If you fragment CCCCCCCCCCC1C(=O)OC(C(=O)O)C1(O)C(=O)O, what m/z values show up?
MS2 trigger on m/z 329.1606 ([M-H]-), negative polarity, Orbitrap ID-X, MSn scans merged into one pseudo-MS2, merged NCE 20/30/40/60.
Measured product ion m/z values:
mz,intensity,formula
125.9958,23,C5H2O4-
179.1802,27,
195.1749,16,C13H23O-
197.1906,55,C13H25O-
213.1854,30,C13H25O2-
223.1694,50,C14H23O2-
267.1588,100,C15H23O4-
329.1585,52,C16H25O7-
